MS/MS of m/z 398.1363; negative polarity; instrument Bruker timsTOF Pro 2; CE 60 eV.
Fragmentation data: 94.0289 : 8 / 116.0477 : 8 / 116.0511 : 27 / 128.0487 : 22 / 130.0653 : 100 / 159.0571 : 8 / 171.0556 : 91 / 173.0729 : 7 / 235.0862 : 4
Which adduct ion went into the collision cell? [M+HCOO]-. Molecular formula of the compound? C19H19N3O4. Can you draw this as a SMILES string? NC(=O)c1cn(CC(=O)N2CCOCC2c2ccco2)c2ccccc12.
